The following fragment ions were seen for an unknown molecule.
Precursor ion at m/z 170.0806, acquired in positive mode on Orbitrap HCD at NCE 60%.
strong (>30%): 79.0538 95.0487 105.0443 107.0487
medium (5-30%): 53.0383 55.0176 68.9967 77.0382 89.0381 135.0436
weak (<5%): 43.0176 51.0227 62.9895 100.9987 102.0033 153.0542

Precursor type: [M+H]+
Which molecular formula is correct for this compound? C8H11NO3
Biosynthetic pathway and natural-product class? Alkaloids / Tyrosine alkaloids
Tentative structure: NCCc1cc(O)c(O)c(O)c1
State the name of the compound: 5-Hydroxydopamine
In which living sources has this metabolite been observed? Vachellia rigidula
